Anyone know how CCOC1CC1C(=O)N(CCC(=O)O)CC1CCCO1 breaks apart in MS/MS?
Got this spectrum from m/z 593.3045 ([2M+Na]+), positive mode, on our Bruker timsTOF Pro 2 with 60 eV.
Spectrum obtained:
MAJOR	196.091	196.096 [C10H14NO3+]
MODERATE	124.075 [C7H10NO+]	136.074 [C6H11NNaO+]	178.084 [C8H13NNaO2+]	236.131
